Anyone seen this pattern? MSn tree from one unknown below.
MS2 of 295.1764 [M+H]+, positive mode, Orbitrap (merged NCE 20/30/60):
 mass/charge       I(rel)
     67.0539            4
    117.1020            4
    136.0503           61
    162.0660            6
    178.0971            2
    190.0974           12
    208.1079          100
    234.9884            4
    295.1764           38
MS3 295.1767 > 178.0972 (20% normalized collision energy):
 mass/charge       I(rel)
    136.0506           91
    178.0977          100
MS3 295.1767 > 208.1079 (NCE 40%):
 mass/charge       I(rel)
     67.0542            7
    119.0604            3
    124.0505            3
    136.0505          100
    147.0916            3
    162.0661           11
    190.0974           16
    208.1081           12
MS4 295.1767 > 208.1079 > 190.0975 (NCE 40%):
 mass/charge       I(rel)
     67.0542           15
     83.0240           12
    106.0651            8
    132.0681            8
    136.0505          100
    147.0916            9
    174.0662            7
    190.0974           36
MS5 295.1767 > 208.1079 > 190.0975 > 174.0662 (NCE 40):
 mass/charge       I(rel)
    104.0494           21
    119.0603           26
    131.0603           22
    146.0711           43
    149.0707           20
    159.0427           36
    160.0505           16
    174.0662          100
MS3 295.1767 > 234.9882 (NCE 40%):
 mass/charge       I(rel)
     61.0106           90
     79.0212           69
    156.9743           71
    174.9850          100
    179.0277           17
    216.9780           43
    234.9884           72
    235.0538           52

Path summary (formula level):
C14H23N4O3+ -(C5H11NO2)-> C9H12N3O+
C14H23N4O3+ -(C4H9NO)-> C10H14N3O2+ -(H2O)-> C10H12N3O+ -(CH4)-> C9H8N3O+
1. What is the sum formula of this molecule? C14H22N4O3
2. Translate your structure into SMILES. C1CCCN(C(=O)Nc2cc(C3CCCOC3)nn2C)O1
3. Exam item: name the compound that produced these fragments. N-[1-methyl-3-(oxan-3-yl)-1H-pyrazol-5-yl]-1,2-oxazinane-2-carboxamide
